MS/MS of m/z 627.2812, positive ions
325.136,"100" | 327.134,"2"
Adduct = [2M+Na]+
Formula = C17H22N2OS
Instrument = Bruker timsTOF Pro 2
Collision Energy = 20/40/60 eV combined
Ccs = 244.8
